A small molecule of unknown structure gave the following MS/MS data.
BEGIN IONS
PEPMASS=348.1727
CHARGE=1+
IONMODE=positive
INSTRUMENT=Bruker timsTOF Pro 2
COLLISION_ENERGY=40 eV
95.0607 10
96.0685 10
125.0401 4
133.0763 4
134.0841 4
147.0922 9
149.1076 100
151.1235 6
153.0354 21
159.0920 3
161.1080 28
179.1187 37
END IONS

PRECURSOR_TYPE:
[M+H]+
Neutral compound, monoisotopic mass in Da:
347.1645
Formula, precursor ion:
C18H23FN3O3+
Identify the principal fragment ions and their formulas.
153.0354 C8H6FO2+; 151.1235 C9H15N2+; 149.1076 C9H13N2+; 147.0922 C9H11N2+; 134.0841 C8H10N2+; 133.0763 C8H9N2+; 96.0685 C5H8N2+; 95.0607 C5H7N2+
What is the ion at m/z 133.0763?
C8H9N2+
For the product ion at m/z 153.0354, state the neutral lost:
C10H17N3O
So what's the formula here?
C18H22FN3O3
Unsaturation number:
9
Structural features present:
amide; methoxy; benzene ring; imidazole; aryl fluoride
Structure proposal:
COc1cc(C(=O)NC(c2nccn2C)C2CCOCC2)ccc1F
